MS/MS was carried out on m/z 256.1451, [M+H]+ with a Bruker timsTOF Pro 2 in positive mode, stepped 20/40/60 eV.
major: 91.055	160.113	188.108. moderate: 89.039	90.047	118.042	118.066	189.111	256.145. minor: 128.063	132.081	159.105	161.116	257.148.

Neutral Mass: 255.1372
Precursor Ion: C15H18N3O+
Fragments: 188.108 C12H14NO+, 160.113 C11H14N+, 159.105 C11H13N+, 118.066 C8H8N+, 91.055 C7H7+, 90.047 C7H6+, 89.039 C7H5+
Formula: C15H17N3O
Smiles: O=C(c1ccc(Cn2ccnc2)cc1)N1CCCC1
